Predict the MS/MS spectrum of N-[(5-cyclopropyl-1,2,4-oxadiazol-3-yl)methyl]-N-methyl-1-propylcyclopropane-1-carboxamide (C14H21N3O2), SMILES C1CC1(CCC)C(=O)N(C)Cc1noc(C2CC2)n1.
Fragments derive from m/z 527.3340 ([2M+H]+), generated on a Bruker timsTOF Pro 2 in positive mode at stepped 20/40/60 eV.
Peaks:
83.0858 58 C6H11+
111.0810 533 C7H11O+
196.1461 30 C10H18N3O+
264.1710 999 C14H22N3O2+
